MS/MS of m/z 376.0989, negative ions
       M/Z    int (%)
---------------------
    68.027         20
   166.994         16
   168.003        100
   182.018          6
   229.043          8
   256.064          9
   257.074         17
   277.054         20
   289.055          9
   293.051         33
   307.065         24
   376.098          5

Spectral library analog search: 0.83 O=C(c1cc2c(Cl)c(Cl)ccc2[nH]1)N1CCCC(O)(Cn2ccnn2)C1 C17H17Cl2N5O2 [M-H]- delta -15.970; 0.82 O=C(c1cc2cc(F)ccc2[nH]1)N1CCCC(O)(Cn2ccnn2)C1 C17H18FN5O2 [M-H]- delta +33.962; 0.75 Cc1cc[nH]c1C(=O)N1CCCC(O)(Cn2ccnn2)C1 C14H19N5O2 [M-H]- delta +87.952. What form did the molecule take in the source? [M-H]-. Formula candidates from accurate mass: C17H17ClFN5O2 (+1.8 ppm), C18H12FN7O2 (+6.7 ppm), C18H20FN3OS2 (+7.9 ppm), C15H16ClF4N5 (+8.3 ppm), C13H28ClNO5S2 (-9.5 ppm); 119 CHNOPSFCl formulas within 10 ppm. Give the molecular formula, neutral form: C17H17ClFN5O2. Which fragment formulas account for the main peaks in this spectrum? 307.065 C15H13ClFN2O2-; 293.051 C14H11ClFN2O2-; 168.003 C8H4ClFN-. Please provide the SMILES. O=C(c1[nH]c2ccc(F)cc2c1Cl)N1CCCC(O)(Cn2ccnn2)C1. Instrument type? Bruker timsTOF Pro 2. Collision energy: 40 eV. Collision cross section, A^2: 181.7.
